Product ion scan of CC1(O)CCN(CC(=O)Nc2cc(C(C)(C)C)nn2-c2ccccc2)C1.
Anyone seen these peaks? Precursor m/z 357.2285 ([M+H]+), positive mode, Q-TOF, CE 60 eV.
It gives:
Intense (30-100%): m/z 84.0814 [C5H10N+], 96.0817 [C6H10N+], 114.0923 [C6H12NO+]
Moderate (5-30%): m/z 82.0655 [C5H8N+], 124.0765 [C7H10NO+], 160.0878 [C9H10N3+]
Faint (0-5%): m/z 186.0676 [C10H8N3O+], 216.1502 [C13H18N3+]
